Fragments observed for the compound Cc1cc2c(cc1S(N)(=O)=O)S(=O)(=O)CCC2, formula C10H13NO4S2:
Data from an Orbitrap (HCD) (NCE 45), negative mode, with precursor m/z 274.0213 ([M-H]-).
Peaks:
274.020:49 C10H12NO4S2-|211.042:4|210.058:49 C10H12NO2S-|195.048:3 C10H11O2S-|182.027:100 C8H8NO2S-|146.097:3|136.076:21|135.044:5|134.060:38|118.066:80|79.981:21 H2NO2S-|78.973:11 HNO2S-|77.965:41 NO2S-|63.962:12 O2S-|61.970:5 NOS-
